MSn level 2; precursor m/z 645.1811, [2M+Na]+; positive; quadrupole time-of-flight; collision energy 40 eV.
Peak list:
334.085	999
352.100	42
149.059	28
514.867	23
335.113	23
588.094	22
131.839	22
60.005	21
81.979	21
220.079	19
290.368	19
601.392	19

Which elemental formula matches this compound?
C18H14FNO3
Enter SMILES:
Cc1ccc2c(=O)cc(C(=O)Nc3ccc(F)cc3)oc2c1C
Name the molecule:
N-(4-fluorophenyl)-7,8-dimethyl-4-oxo-4H-chromene-2-carboxamide
